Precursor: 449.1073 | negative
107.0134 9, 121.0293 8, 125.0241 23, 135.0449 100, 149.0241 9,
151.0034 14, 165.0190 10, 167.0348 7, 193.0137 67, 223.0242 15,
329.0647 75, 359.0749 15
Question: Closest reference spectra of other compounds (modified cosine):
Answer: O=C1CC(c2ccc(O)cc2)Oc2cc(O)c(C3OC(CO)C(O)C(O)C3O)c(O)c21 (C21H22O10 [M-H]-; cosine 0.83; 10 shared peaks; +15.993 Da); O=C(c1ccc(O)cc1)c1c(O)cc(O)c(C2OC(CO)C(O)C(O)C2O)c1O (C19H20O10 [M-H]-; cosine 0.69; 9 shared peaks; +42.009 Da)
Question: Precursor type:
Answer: [M-H]-
Question: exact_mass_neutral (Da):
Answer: 450.1162
Question: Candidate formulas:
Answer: C17H30Cl2F2N2OS2 (+0.2 ppm), C15H31O9PS2 (-0.3 ppm), C17H22Cl2F2N6O2 (-0.8 ppm), C21H22O11 (-3.6 ppm), C16H13F3N10O3 (+4.8 ppm); 165 CHNOPSFCl formulas within 5 ppm
Question: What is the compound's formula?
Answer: C21H22O11
Question: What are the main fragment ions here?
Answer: 359.0749 C18H15O8-; 329.0647 C17H13O7-; 223.0242 C10H7O6-; 193.0137 C9H5O5-; 165.0190 C8H5O4-; 151.0034 C7H3O4-; 135.0449 C8H7O2-; 125.0241 C6H5O3-
Question: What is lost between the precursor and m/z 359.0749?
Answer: C3H6O3
Question: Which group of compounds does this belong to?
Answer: Flavonoids / Flavonoid glycosides
Question: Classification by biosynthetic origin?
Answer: Shikimates and Phenylpropanoids / Flavonoids
Question: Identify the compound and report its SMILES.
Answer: O=C1CC(c2ccc(O)c(O)c2)Oc2cc(O)c(C3OC(CO)C(O)C(O)C3O)c(O)c21
Question: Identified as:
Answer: 2-(3,4-dihydroxyphenyl)-5,7-dihydroxy-6-[3,4,5-trihydroxy-6-(hydroxymethyl)oxan-2-yl]-2,3-dihydrochromen-4-one
Question: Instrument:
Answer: Orbitrap ID-X
Question: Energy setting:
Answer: stepped or merged NCE 20/30/60
